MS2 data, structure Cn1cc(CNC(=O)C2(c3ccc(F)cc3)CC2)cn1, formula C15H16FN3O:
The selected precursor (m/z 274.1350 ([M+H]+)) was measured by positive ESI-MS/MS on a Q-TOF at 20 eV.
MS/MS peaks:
83.062 / 0.262 "C4H7N2+", 95.061 / 0.695, 135.061 / 0.167 "C9H8F+", 163.056 / 0.126 "C10H8FO+", 274.136 / 1.000 "C15H17FN3O+"
